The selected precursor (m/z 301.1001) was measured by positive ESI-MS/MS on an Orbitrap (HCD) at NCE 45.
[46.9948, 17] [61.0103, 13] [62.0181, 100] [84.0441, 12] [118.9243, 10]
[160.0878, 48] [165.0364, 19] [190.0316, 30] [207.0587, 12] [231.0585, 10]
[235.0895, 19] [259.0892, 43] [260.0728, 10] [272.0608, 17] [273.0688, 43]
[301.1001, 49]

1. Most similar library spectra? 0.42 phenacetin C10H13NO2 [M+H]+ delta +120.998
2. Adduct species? [M+H]+
3. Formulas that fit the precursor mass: C16H16N2O2S (-1.4 ppm), C10H19Cl2FN4O (+2.8 ppm), C11H16F4N2OS (+2.9 ppm); 24 CHNOPSFCl formulas within 5 ppm
4. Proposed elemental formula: C16H16N2O2S
5. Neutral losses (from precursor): C2H4 (ethylene) to 273.0688
6. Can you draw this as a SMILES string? CCOc1ccc(-c2c(C)sc3nc(=O)cc(C)n23)cc1
